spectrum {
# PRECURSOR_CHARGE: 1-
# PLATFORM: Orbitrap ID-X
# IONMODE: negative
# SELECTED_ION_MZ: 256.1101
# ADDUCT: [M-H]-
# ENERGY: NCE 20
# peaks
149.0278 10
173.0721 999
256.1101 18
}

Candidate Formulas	C11H16FN3O3 (-0.8 ppm), C7H15N9S (+1.0 ppm), C12H20NO3P (-2.7 ppm), C14H15N3O2 (+3.7 ppm); 8 CHNOPSFCl formulas within 5 ppm
Formula	C14H15N3O2
Fragments	173.0721 C10H9N2O-
Smiles	Cn1c(=O)ccc2ccc(NC(=O)NC3CC3)cc21
